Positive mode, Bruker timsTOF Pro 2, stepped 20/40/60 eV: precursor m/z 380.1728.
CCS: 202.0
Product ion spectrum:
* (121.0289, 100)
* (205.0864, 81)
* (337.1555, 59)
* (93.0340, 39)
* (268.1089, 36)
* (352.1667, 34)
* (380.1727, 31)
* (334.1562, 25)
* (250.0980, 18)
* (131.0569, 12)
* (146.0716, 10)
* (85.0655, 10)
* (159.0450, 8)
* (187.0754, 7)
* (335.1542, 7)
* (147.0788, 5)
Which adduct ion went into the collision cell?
[M+H]+
Which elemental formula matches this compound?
C20H21N5O3
Substructure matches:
amide; benzene ring
Suggested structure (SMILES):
c1c(OCC2CCCO2)cccc1C(=O)Nc1cccc(-n2nnnc2C)c1
